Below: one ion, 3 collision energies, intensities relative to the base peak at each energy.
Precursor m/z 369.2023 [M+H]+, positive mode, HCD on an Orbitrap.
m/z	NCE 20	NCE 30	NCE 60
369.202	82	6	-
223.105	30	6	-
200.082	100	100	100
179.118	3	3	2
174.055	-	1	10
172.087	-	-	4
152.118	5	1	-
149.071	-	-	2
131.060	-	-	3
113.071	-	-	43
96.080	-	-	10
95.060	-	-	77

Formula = C19H24N6O2
Smiles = Cc1cc(C)n(-c2ccc(C(=O)N3CCC(N4CCNC4=O)CC3)cn2)n1
